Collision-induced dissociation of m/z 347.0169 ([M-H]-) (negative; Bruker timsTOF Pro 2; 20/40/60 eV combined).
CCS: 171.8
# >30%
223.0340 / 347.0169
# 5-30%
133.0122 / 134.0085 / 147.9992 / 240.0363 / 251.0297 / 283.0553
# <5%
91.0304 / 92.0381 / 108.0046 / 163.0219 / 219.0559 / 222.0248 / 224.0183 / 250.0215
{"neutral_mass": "348.0238", "precursor_ion": "C15H11N2O4S2-", "fragments": "147.9992 C8H4OS-, 133.0122 C8H5S-, 92.0381 C5H4N2-", "formula": "C15H12N2O4S2", "rdbe": "11", "groups": "ester, methoxy, aniline nitrogen, sulfonamide, benzene ring, pyridine, thiophene", "smiles": "COC(=O)c1sc2ccccc2c1S(=O)(=O)Nc1cccnc1", "name": "methyl 3-[(pyridin-3-yl)sulfamoyl]-1-benzothiophene-2-carboxylate"}
